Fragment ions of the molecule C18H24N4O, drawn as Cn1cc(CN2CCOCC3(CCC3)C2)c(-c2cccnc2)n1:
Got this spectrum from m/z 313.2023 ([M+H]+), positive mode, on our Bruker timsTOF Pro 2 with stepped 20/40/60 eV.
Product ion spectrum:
**tall [> 30 %]** 172.087 [C10H10N3+]
**medium [5–30 %]** 105.046 [C6H5N2+] 131.061 [C8H7N2+] 143.061 [C9H7N2+] 145.077 157.063 174.101 313.202 [C18H25N4O+]
**short [≤ 5 %]** 104.050 116.050 117.057 118.066 142.054 [C9H6N2+] 155.060 [C10H7N2+]
Collision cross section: 171.3
